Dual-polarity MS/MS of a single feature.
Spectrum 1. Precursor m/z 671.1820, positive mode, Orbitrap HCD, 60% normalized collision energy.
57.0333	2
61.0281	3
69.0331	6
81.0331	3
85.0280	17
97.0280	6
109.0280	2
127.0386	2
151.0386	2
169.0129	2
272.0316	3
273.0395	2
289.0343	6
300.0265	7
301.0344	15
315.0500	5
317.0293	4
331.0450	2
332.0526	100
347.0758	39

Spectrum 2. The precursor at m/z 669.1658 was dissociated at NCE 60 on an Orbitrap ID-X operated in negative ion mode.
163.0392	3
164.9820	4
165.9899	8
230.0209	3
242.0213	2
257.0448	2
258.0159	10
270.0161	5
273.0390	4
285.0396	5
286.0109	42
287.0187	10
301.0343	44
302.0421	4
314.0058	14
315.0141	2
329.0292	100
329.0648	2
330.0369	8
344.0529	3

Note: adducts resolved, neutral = 670.1747 from 671.1820 as [M+H]+; 670.1731 from 669.1658 as [M-H]-.
Formula	C29H34O18
Fragments	from the [M-H]- precursor, 329.0292 C16H9O8-, 301.0343 C15H9O7-, 287.0187 C14H7O7-, 286.0109 C14H6O7-, 258.0159 C13H6O6-
Smiles	C1(OC2C(Oc3c(-c4ccc(O)c(OC)c4)oc4c(OC)c(O)cc(O)c4c3=O)OC(CO)C(O)C2O)OC(CO)C(O)C(O)C1O
Name	Limocitrin 3-O-sophoroside
Reported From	Paeonia tenuifolia
